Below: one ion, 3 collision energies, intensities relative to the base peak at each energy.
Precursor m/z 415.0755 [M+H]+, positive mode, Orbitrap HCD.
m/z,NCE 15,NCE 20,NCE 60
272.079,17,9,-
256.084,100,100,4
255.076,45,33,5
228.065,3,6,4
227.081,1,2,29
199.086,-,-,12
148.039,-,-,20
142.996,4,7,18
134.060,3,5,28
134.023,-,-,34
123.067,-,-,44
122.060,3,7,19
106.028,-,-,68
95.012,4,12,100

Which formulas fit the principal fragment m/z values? 256.084 C14H12N2O3+, 255.076 C14H11N2O3+, 227.081 C13H11N2O2+, 199.086 C12H11N2O+, 142.996 C6H4FOS+, 134.023 C7H4NO2+, 123.067 C7H9NO+, 122.060 C7H8NO+. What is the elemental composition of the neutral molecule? C20H15FN2O5S. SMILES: COc1ccc(Nc2oc(-c3ccco3)nc2S(=O)(=O)c2ccc(F)cc2)cc1.
